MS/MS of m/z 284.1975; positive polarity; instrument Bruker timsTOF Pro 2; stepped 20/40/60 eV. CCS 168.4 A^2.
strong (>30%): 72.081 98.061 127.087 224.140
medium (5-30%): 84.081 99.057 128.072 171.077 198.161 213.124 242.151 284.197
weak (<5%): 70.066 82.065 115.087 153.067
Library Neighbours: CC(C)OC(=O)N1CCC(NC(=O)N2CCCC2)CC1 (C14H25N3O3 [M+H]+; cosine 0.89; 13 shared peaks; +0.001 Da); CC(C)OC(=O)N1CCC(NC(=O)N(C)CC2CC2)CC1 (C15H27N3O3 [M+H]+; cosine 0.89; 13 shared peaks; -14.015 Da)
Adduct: [M+H]+
Formula: C14H25N3O3
Fragments: 224.140 C11H18N3O2+, 127.087 C6H11N2O+, 72.081 C4H10N+
Smiles: CC(C)OC(=O)N1CCC(NC(=O)N(C)C2CC2)CC1
